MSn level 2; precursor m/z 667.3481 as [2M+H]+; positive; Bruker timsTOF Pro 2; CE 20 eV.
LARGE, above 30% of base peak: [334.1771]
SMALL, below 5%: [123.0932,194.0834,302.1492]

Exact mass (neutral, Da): 333.1689
State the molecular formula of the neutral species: C17H23N3O4
State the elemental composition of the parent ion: C34H47N6O8+
Double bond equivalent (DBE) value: 8
What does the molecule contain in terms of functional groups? ester, amide, lactam, methoxy, pyrrolidine
Structure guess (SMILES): CCc1[nH]c(C(=O)N2C3CCC2CC(=O)NC3)c(C)c1C(=O)OC
